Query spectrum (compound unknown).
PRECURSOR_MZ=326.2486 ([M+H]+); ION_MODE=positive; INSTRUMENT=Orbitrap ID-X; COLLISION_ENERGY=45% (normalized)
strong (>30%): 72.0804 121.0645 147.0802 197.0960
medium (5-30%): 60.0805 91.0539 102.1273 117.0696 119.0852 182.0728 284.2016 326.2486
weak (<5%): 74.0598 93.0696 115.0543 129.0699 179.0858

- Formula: C22H31NO
- Chemotaxonomic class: Benzene and substituted derivatives / Diphenylmethanes
- Connectivity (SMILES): Cc1ccc(O)c(C(CCN(C(C)C)C(C)C)c2ccccc2)c1
- Can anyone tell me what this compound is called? tolterodine
